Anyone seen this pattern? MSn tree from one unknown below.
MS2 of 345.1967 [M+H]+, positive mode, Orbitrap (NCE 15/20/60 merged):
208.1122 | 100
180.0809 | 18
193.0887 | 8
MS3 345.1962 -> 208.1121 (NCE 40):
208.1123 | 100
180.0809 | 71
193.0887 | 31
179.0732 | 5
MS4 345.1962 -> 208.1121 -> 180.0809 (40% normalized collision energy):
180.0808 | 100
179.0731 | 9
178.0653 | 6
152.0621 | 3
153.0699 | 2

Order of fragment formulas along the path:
C23H25N2O+ -(C8H11NO)-> C15H14N+ -(C2H4)-> C13H10N+
Molecular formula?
C23H24N2O
Identify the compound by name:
HLCL-61
In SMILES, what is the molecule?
c12ccccc1c1cc(CNCc3ccccc3OC)ccc1n2CC
